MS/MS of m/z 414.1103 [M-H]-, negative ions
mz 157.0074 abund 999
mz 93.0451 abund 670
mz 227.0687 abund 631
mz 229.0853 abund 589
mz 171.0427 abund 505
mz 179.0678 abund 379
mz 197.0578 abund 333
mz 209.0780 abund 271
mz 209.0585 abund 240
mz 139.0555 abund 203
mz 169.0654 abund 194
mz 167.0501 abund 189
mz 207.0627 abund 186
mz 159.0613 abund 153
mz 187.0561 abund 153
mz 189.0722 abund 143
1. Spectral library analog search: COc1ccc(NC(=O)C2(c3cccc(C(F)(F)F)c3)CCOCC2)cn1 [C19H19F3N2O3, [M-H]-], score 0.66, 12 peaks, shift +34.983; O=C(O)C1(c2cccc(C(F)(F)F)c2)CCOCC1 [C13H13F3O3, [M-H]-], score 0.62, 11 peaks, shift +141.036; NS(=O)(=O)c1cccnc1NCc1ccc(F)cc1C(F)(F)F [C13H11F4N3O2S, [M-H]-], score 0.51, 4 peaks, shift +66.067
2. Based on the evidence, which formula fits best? C18H20F3N3O3S
3. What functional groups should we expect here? sulfonamide, benzene ring, pyridine, trifluoromethyl
4. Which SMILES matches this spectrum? NS(=O)(=O)c1cccnc1NCC1(c2cccc(C(F)(F)F)c2)CCOCC1
5. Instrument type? Bruker timsTOF Pro 2
6. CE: 60 eV
7. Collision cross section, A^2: 188.4
